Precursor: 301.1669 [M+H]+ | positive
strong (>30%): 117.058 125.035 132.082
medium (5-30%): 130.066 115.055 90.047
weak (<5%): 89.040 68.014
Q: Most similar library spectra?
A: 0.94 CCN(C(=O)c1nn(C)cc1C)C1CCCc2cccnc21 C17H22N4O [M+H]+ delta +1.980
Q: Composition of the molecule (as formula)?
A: C16H20N4O2
Q: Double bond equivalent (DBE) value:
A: 9
Q: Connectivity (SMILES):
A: CCN(C(=O)c1cc(O)n(C)n1)C1CCCc2cccnc21
Q: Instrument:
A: Bruker timsTOF Pro 2
Q: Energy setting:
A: 60 eV
Q: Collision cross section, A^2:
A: 170.5
